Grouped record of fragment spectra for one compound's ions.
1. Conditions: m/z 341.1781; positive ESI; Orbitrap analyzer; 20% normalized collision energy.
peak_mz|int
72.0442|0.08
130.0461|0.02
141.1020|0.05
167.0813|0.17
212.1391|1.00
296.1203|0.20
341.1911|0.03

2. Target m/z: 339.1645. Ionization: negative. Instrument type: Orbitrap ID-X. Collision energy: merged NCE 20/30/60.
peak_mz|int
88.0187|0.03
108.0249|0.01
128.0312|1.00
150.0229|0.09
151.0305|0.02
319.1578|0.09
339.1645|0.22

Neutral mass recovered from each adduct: 340.1708 from 341.1781 as [M+H]+; 340.1718 from 339.1645 as [M-H]-.
Formula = C16H22F2N4O2
Fragments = from the [M+H]+ precursor, 296.1203 C14H16F2N3O2+, 212.1391 C10H18N3O2+, 167.0813 C8H11N2O2+, 141.1020 C7H13N2O+, 72.0442 C3H6NO+
Smiles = CN(C)C(=O)N1CCC(CNC(=O)Nc2c(F)cccc2F)CC1
